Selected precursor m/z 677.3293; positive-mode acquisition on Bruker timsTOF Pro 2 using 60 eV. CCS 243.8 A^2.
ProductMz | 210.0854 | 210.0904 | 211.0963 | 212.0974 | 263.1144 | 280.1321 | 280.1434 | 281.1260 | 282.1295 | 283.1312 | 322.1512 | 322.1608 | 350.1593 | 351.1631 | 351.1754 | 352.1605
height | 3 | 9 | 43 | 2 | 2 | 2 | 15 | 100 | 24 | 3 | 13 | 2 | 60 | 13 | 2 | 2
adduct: [2M+Na]+
neutral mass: 327.1695
formula: C17H21N5O2
fragments: 350.1593 C17H21N5NaO2+
smiles: CC(=O)NCc1cn(C2CCCN(c3ccc(C)cc3)C2=O)nn1
name: N-({1-[1-(4-methylphenyl)-2-oxopiperidin-3-yl]-1H-1,2,3-triazol-4-yl}methyl)acetamide
